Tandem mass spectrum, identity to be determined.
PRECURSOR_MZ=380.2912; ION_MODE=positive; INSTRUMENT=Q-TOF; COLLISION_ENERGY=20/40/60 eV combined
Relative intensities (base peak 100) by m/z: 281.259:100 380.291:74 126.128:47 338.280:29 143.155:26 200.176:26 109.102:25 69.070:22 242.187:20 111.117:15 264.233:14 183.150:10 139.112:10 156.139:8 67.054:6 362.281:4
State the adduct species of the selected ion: [M+H]+
Which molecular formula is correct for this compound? C21H37N3O3
2D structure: CC(=O)NCC(=O)NCC1CCC(CNC(=O)C2CC(C(C)(C)C)C2)CC1
Q: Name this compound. 3-tert-butyl-N-{[(1r,4r)-4-[(2-acetamidoacetamido)methyl]cyclohexyl]methyl}cyclobutane-1-carboxamide
